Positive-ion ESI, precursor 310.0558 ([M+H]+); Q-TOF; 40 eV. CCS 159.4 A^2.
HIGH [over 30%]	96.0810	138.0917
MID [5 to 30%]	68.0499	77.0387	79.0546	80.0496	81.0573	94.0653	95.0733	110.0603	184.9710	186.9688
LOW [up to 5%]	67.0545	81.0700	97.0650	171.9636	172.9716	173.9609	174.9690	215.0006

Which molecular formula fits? C13H16BrN3O
Structure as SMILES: Cc1noc(C)c1C(C)CNc1ccc(Br)cn1
Any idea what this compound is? 5-bromo-N-[2-(3,5-dimethyl-1,2-oxazol-4-yl)propyl]pyridin-2-amine
